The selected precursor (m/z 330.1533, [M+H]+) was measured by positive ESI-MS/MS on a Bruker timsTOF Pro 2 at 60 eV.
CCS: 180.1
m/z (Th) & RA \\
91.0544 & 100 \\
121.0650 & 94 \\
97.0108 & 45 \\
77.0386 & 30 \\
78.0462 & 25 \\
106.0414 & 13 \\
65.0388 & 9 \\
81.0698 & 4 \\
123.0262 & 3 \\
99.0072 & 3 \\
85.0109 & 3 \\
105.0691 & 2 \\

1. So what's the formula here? C19H23NO2S
2. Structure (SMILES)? COc1cccc(CNC(=O)C2(c3cccs3)CCCCC2)c1
3. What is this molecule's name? N-[(3-methoxyphenyl)methyl]-1-(thiophen-2-yl)cyclohexane-1-carboxamide
